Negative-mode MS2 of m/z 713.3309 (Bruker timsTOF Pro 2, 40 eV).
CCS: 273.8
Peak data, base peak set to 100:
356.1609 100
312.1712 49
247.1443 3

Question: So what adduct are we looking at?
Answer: [2M-H]-
Question: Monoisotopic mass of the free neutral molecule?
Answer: 357.1689
Question: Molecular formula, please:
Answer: C19H23N3O4
Question: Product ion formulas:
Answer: 356.1609 C19H22N3O4-, 312.1712 C18H22N3O2-
Question: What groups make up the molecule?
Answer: carboxylic acid, amide, alcohol, benzene ring, pyrazole
Question: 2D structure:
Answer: Cc1c(C(=O)O)cnn1-c1ccc(C(=O)NCC2CCCCC2O)cc1
Question: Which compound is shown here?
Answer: 1-(4-{[(2-hydroxycyclohexyl)methyl]carbamoyl}phenyl)-5-methyl-1H-pyrazole-4-carboxylic acid
